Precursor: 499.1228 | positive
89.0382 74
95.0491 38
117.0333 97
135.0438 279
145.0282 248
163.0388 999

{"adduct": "[M+H-H2O]+", "neutral_mass": "516.1268", "candidate_formulas": "C25H24O12 (-1.3 ppm), C24H27F3O5S2 (+1.7 ppm), C15H24F3N8O5PS (-3.7 ppm), C19H28ClF2N2O8P (+4.1 ppm); 283 CHNOPSFCl formulas within 5 ppm", "formula": "C25H24O12", "fragments": "163.0388 C9H7O3+; 145.0282 C9H5O2+; 135.0438 C8H7O2+; 117.0333 C8H5O+; 95.0491 C6H7O+; 89.0382 C7H5+", "diagnostic_ions": "163.0388 = caffeoyl acylium", "class": "Organooxygen compounds / Alcohols and polyols", "np_class": "Shikimates and Phenylpropanoids / Phenylpropanoids (C6-C3)", "name": "Dicaffeoylquinic acid", "smiles": "O=C(C=Cc1ccc(O)c(O)c1)OC1CC(O)(C(=O)O)CC(OC(=O)C=Cc2ccc(O)c(O)c2)C1O", "instrument": "Orbitrap ID-X", "collision_energy": "NCE 60"}
